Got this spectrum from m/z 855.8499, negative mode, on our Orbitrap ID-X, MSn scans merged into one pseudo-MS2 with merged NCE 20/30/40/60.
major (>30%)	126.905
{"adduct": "[M+Cl]-", "neutral_mass": "820.8803", "formula": "C19H26I3N3O9", "groups": "amide; alcohol; benzene ring", "smiles": "N(CC(O)CO)C(=O)c1c(I)c(C(=O)NCC(O)CO)c(I)c(N(CC(O)CO)C(C)=O)c1I", "name": "iohexol"}
